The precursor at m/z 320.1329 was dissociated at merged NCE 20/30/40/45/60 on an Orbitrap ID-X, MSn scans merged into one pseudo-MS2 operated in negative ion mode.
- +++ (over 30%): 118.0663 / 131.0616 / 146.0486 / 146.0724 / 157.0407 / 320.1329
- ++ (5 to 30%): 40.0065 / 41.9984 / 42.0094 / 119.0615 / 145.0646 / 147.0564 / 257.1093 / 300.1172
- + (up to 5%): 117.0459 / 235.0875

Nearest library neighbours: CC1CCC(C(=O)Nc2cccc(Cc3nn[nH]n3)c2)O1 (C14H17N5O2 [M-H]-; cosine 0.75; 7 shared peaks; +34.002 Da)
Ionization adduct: [M-H]-
Top-ranked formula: C15H17F2N5O
What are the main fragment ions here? 118.0663 C8H8N-, 41.9984 CNO-
What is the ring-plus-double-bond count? 9
Functional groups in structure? amide; benzene ring
Canonical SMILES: O=C(Nc1cccc(Cc2nn[nH]n2)c1)C1CCCC(F)(F)C1
